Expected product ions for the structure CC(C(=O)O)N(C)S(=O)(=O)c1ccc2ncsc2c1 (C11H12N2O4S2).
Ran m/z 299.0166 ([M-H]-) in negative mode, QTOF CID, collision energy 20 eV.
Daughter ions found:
High [above 30% of base peak]	197.9689 [C7H4NO2S2-],226.9954 [C8H7N2O2S2-]
Mid [5-30%]	134.0072 [C7H4NS-],299.0171 [C11H11N2O4S2-]
CCS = 163.7
